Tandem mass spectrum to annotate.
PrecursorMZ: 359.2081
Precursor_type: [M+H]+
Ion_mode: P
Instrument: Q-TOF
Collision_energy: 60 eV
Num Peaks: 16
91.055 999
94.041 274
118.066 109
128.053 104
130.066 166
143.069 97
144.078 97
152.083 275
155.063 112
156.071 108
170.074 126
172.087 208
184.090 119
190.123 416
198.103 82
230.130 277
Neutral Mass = 358.2005
Precursor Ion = C19H27N4O3+
Fragments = 230.130 C13H16N3O+, 190.123 C12H16NO+, 172.087 C10H10N3+, 170.074 C10H8N3+, 152.083 C7H10N3O+, 130.066 C9H8N+, 94.041 C4H4N3+, 91.055 C7H7+
Diagnostic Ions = 91.055 = benzyl/tropylium
Formula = C19H26N4O3
Rdbe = 9
Groups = amide; alcohol; methoxy; tertiary amine; benzene ring; piperidine; pyrazole
Smiles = COCCn1cc(NC(=O)C(c2ccccc2)N2CCC(O)CC2)cn1
